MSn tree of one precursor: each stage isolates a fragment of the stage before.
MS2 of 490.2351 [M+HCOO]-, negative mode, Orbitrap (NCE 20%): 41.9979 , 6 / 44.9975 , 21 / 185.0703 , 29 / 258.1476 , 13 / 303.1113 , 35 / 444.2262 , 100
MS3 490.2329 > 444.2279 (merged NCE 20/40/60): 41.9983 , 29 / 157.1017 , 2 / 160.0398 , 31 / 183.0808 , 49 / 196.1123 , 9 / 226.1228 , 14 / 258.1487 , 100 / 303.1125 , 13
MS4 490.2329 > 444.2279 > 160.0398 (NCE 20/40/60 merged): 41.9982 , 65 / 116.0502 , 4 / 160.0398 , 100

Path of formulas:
C28H32N3O5- -(CH2O2)-> C27H30N3O3- -(C18H24N2O)-> C9H6NO2-
formula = C27H31N3O3
smiles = COCCN1C(=O)c2ccccc2C(C(=O)NCCc2c[nH]c3ccccc23)C12CCCC2
